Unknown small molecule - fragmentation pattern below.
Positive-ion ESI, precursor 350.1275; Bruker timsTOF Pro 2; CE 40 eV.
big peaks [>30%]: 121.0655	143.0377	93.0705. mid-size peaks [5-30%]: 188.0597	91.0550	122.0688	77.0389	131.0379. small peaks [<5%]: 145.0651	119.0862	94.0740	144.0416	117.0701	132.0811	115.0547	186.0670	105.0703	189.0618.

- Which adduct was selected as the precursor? [M+H]+
- Best-fit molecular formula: C17H20ClN3O3
- Proposed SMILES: N(C(=O)Cn1nc(C)c(Cl)c1C)C(CC(=O)O)c1ccccc1C
